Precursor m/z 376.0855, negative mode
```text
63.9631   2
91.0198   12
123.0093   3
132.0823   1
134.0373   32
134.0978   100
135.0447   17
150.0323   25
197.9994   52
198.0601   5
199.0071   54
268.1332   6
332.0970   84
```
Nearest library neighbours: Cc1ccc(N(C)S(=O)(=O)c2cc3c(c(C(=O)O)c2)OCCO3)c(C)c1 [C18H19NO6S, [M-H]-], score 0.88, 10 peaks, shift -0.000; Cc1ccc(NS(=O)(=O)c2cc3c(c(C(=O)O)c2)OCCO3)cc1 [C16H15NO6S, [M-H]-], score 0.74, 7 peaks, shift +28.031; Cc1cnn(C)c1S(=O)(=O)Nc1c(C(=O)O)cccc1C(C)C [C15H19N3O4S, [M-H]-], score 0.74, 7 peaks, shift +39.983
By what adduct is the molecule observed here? [M-H]-
Identify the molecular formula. C18H19NO6S
Major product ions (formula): 332.0970 C17H18NO4S-; 199.0071 C8H7O4S-; 198.0601 C9H12NO2S-; 150.0323 C8H6O3-; 135.0447 C8H7O2-; 134.0978 C9H12N-; 134.0373 C8H6O2-; 91.0198 C6H3O-
Structure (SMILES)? O1CCOc2cc(S(=O)(=O)N(C)c3cc(C)cc(C)c3)cc(C(=O)O)c21
Instrument: Bruker timsTOF Pro 2
Collision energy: stepped 20/40/60 eV
Collision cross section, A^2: 189.0
